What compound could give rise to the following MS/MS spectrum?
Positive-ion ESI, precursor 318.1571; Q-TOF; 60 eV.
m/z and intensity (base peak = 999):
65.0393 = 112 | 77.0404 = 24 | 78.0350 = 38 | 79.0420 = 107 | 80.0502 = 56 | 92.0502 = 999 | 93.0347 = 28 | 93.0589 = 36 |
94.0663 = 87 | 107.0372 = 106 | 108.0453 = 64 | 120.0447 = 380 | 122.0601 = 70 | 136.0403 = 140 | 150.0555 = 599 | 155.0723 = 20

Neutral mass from [M+H]+: 318.1571 - 1.0073 = 317.1498 Da.
10 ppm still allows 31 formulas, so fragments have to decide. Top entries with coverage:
C12H20FN5O4 -0.3 ppm, 100%
C13H24N3O4P -2.0 ppm, 100%
C15H19N5O3 +3.3 ppm, 100%
C9H20N9O2P +6.5 ppm, 100%
C12H23N5O3S -7.4 ppm, 100%
Result: C15H19N5O3 (+3.3 ppm, RDBE 9). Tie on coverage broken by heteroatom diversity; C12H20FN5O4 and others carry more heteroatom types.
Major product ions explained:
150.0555 C8H8NO2+, loss of C7H12N4O
136.0403 C7H6NO2+, loss of C8H14N4O
122.0601 C7H8NO+, loss of C8H12N4O2
120.0447 C7H6NO+, loss of C8H14N4O2
107.0372 C4H3N4+, loss of C11H17NO3
94.0663 C6H8N+, loss of C9H12N4O3
92.0502 C6H6N+, loss of C9H14N4O3
79.0420 C5H5N+, loss of C10H15N4O3
65.0393 C5H5+, loss of C10H15N5O3
Fragment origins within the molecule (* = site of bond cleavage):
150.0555 *C(=O)c1ccc(C)nc1OC
122.0601 *c1ccc(C)nc1OC
120.0447 *c1ccc(C)nc1OC
94.0663 *c1ccc(C)nc1*
Best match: 2-methoxy-3-[(3S,4S)-3-methoxy-4-(1H-1,2,3-triazol-4-yl)pyrrolidine-1-carbonyl]-6-methylpyridine (C15H19N5O3), SMILES COc1nc(C)ccc1C(=O)N1CC(OC)C(c2c[nH]nn2)C1
